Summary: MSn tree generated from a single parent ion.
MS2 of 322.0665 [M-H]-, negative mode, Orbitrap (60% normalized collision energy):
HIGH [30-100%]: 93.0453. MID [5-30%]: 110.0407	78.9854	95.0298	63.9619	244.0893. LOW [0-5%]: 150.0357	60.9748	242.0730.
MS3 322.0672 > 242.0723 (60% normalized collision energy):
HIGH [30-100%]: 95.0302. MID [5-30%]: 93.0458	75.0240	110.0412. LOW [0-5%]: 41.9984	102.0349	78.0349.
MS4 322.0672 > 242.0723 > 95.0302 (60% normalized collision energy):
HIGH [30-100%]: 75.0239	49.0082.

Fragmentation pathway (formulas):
C14H13FN3O3S- -(CH4O2S)-> C13H9FN3O- -(C7H5N3O)-> C6H4F-
Q: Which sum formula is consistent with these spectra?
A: C14H14FN3O3S
Q: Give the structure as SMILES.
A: CS(=O)(=O)N(CC(=O)Nc1cccnc1)c1cccc(F)c1
Q: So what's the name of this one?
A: 2-[3-fluoro(methylsulfonyl)anilino]-N-(3-pyridinyl)acetamide
